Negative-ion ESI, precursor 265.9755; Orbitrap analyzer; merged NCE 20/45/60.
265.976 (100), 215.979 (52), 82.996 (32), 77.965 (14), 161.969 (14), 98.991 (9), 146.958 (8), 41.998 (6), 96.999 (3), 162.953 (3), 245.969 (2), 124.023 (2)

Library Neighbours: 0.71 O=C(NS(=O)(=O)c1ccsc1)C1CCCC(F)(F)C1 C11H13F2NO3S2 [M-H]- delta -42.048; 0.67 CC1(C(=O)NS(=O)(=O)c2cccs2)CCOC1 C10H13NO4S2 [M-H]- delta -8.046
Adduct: [M-H]-
Formula: C8H7F2NO3S2
Fragments: 215.979 C7H6NO3S2-; 161.969 C4H4NO2S2-; 146.958 C4H3O2S2-; 82.996 C4H3S-; 77.965 NO2S-
Diagnostic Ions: 41.998 = cyanate
Smiles: O=C(NS(=O)(=O)c1cccs1)C1CC1(F)F
